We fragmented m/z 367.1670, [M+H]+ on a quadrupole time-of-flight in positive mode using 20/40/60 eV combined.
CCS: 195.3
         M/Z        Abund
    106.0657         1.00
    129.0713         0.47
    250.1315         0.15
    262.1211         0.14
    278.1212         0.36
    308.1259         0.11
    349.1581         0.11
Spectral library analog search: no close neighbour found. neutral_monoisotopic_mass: 366.1580. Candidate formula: C21H22N2O4. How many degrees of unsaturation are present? 12. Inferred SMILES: CC(=O)NCc1ccc(NC(=O)CC2(C(=O)O)Cc3ccccc3C2)cc1.
